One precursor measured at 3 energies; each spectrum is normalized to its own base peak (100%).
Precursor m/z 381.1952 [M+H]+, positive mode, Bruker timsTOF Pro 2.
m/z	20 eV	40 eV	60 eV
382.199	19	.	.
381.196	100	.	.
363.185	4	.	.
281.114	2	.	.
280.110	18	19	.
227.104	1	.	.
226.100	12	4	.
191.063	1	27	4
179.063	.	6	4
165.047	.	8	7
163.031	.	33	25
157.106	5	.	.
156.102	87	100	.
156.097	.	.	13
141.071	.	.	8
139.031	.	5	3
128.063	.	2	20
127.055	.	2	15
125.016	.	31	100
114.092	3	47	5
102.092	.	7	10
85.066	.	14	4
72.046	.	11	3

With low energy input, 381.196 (C20H30ClN2O3+) is the prominent product ion; with high energy input, 125.016 (C7H6Cl+) is.
Formula	C20H29ClN2O3
Smiles	C(NC(=O)CCNC(=O)C(C)(C)C)C1(c2ccc(Cl)cc2)CCOCC1
